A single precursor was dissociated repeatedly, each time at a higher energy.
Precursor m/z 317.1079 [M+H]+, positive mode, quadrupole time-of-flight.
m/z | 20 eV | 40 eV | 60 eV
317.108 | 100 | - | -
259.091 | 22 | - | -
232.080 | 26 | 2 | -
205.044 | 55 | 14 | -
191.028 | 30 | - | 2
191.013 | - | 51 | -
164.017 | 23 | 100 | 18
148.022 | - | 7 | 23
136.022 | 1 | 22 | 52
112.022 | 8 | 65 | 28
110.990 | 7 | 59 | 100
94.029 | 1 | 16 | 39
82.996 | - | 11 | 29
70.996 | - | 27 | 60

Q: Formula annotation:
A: C15H16N4O2S
Q: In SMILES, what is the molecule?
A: CCC1(Cn2cc(-c3csc(-c4ccoc4)n3)nn2)COC1
